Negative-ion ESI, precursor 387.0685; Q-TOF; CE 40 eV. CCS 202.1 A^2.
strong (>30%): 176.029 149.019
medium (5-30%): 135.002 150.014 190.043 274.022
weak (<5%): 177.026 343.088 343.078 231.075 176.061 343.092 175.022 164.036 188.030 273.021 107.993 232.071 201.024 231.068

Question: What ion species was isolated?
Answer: [M-H]-
Question: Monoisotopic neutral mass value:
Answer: 388.0761
Question: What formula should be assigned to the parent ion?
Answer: C18H16ClN4O2S-
Question: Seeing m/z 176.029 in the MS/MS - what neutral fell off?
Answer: C10H10ClNO2
Question: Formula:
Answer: C18H17ClN4O2S
Question: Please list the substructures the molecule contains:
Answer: carboxylic acid; tertiary amine; aniline nitrogen; benzene ring; piperazine; thiophene; pyrimidine
Question: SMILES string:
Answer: O=C(O)c1ccc(Cl)c(CN2CCN(c3ncnc4sccc34)CC2)c1
